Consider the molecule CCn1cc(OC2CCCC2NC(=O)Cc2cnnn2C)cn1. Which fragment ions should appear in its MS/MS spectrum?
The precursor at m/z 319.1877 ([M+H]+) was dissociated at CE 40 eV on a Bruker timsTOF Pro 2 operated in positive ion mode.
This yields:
{68.0502, 104} = C4H6N+; {84.0815, 331} = C5H10N+; {96.0450, 227} = C5H6NO+; {96.0815, 255} = C6H10N+; {97.0640, 614} = C6H9O+; {108.0811, 301} = C7H10N+; {112.0636, 276}; {113.0714, 999} = C5H9N2O+; {120.0809, 146}; {124.0511, 189} = C5H6N3O+; {141.0777, 103} = C5H9N4O+; {179.1181, 153} = C10H15N2O+
